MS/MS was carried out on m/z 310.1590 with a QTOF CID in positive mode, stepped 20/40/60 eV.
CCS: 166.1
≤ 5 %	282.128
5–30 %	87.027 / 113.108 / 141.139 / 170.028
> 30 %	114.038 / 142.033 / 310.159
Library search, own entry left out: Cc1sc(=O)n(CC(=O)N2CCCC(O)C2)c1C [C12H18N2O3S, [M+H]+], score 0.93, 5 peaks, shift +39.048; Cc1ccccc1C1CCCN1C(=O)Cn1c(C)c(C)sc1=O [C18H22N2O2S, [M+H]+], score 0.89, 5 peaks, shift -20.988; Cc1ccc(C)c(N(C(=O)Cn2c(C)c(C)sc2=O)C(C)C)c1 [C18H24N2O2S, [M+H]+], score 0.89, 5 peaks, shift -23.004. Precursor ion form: [M+H]+. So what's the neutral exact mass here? 309.1511. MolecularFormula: C15H23N3O2S. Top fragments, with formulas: 170.028 C7H8NO2S+; 142.033 C6H8NOS+; 141.139 C8H17N2+; 114.038 C5H8NS+; 113.108 C6H13N2+. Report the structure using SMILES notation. Cc1sc(=O)n(CC(=O)N2CCC(N3CCCC3)C2)c1C.
